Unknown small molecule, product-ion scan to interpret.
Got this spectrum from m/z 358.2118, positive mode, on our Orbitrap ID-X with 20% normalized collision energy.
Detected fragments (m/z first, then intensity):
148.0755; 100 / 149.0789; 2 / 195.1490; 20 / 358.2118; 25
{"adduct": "[M+H]+", "formula": "C20H27N3O3", "smiles": "O=C(CN1CCOc2ccccc21)N1CCC(C(=O)N2CCCC2)CC1"}
